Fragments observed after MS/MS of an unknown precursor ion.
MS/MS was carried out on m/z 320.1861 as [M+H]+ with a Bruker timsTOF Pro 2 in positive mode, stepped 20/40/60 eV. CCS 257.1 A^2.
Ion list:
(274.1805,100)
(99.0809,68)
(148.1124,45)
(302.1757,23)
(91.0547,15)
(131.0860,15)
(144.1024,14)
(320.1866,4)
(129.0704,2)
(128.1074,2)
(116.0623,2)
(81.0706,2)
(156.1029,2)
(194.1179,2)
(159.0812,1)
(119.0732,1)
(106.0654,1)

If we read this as [M+H]+, the neutral should be 320.1861 - 1.0073 = 319.1788 Da.
At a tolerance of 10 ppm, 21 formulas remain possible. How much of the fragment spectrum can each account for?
C18H25NO4 +1.5 ppm, 100%
C12H26N5O3P +4.7 ppm, 93%
C16H22FN5O -6.3 ppm, 86%
C13H23F2N5O2 -9.9 ppm, 86%
Final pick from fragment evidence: C18H25NO4, at +1.5 ppm, RDBE 7.
So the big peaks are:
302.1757 C18H24NO3+, loss of water (H2O)
274.1805 C17H24NO2+, loss of formic acid (or H2O + CO) (CH2O2)
148.1124 C10H14N+, loss of C8H12O4
144.1024 C7H14NO2+, loss of C11H12O2
131.0860 C10H11+, loss of C8H15NO4
99.0809 C6H11O+, loss of C12H15NO3
91.0547 C7H7+, loss of C11H19NO4
Structure: CCC(CNC(=O)C1OC(C)CC1C)(C(=O)O)c1ccccc1 (C18H25NO4).
